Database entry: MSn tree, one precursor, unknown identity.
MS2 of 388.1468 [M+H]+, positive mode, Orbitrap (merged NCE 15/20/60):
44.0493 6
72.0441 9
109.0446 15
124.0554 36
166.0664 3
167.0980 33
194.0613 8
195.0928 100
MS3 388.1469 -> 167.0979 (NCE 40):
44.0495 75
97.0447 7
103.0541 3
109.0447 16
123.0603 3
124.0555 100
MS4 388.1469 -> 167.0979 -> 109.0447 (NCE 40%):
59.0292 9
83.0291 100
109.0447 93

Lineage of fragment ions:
C20H20F2N3O3+ -(C11H8FNO3)-> C9H12FN2+ -(C2H6N2)-> C7H6F+
Q: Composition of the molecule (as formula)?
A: C20H19F2N3O3
Q: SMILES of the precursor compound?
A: O=C(Cc1cccc(F)c1)NCC(=O)N1CCNC(=O)C1c1ccccc1F
